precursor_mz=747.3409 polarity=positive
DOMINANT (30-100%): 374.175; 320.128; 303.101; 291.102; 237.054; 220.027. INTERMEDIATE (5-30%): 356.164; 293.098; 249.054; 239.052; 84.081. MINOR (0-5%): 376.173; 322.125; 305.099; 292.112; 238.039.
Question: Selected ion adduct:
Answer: [2M+H]+
Question: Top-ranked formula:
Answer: C19H24ClN5O
Question: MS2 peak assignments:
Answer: 374.175 C19H25ClN5O+, 320.128 C15H19ClN5O+, 237.054 C10H10ClN4O+
Question: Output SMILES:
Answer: c1cc(Cl)ccc1-n1nc(C(=O)N2CCC(NCC3CC3)CC2)nc1C
Question: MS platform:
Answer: Bruker timsTOF Pro 2
Question: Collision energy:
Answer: 60 eV
Question: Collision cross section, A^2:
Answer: 274.6
